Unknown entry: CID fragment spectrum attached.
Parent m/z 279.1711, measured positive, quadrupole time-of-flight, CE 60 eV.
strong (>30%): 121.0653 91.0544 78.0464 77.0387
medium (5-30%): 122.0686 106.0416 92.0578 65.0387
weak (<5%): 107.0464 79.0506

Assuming [M+H]+, subtracting the adduct gives 279.1711 - 1.0073 = 278.1638 Da for the neutral.
Mass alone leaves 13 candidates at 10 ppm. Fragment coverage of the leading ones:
C15H22N2O3 +2.8 ppm, 100%
C13H19FN6 -6.1 ppm, 93%
C9H23N6O2P +6.5 ppm, 30%
The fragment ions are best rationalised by C15H22N2O3 (delta +2.8 ppm, RDBE 6).
Breaking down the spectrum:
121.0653 C8H9O+, loss of C7H14N2O2
106.0416 C7H6O+, loss of C8H17N2O2
91.0544 C7H7+, loss of C8H16N2O3; benzyl/tropylium
78.0464 C6H6+, loss of C9H17N2O3
77.0387 C6H5+, loss of C9H18N2O3; phenyl
Formula C15H22N2O3 - structure COCC1(C(N)=O)CCCN1Cc1cccc(OC)c1.
The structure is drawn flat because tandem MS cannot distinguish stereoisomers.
